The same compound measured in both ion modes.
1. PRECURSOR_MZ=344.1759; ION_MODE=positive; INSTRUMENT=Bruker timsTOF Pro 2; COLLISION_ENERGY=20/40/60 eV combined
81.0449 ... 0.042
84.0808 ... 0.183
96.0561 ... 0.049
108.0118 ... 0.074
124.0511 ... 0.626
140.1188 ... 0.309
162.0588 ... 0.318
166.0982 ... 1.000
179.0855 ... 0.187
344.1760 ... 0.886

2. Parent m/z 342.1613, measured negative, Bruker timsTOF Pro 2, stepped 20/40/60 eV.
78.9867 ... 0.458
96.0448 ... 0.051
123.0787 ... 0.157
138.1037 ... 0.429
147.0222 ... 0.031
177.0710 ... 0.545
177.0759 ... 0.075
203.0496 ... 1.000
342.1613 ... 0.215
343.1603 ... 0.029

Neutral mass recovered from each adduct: 343.1686 from 344.1759 as [M+H]+; 343.1686 from 342.1613 as [M-H]-.
What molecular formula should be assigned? C14H25N5O3S. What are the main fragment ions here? from the [M+H]+ precursor, 166.0982 C8H12N3O+, 162.0588 C6H12NO2S+, 140.1188 C7H14N3+, 124.0511 C5H6N3O+, 84.0808 C5H10N+. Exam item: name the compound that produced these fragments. 1-(1-methanesulfonylpiperidin-4-yl)-3-[1-methyl-3-(propan-2-yl)-1H-pyrazol-4-yl]urea. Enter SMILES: CC(C)c1nn(C)cc1NC(=O)NC1CCN(S(C)(=O)=O)CC1.
